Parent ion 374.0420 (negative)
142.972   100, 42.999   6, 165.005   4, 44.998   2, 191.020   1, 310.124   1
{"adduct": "[M-H]-", "formula": "C19H15ClFNO2S", "fragments": "165.005 C8H4FNS-; 142.972 C6H4ClS-", "smiles": "O=C(O)CC1CCn2c1c(Sc1ccc(Cl)cc1)c1ccc(F)cc12", "instrument": "Orbitrap ID-X", "collision_energy": "60% (normalized)"}
